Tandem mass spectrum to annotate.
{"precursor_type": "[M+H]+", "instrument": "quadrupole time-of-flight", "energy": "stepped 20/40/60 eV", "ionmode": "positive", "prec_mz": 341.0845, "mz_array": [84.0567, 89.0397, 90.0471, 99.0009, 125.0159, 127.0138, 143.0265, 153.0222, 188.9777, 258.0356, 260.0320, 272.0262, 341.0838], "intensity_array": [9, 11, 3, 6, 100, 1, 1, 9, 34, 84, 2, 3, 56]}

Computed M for [M+H]+: 341.0845 - 1.0073 = 340.0772
formula_candidates=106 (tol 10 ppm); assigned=C14H17ClN4O2S; error=+3.4 ppm; rdbe=8
My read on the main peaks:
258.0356 C11H13ClNO2S+, loss of C3H5N3
188.9777 C7H6ClO2S+, loss of C7H12N4
125.0159 C7H6Cl+, loss of C7H12N4O2S; chlorobenzyl
89.0397 C7H5+, loss of C7H13ClN4O2S
84.0567 C3H6N3+, loss of C11H12ClNO2S
Structural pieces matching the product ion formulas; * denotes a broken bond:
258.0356 *C1CCCN1S(=O)(=O)c1ccc(C)c(Cl)c1
188.9777 *S(=O)(=O)c1ccc(C)c(Cl)c1
125.0159 *c1ccc(C)c(Cl)c1
89.0397 *c1ccc(C)c(*)c1
It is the C14H17ClN4O2S compound drawn as n1cn(C)c(C2CCCN2S(=O)(=O)c2ccc(C)c(Cl)c2)n1.
